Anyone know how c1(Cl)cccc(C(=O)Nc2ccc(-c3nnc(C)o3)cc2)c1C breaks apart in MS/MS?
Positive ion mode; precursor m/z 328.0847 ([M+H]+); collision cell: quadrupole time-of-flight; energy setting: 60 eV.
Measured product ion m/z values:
153.0107 <42>
125.0157 <100>
121.0289 <4>
98.9999 <7>
89.0388 <16>
Collision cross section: 184.0
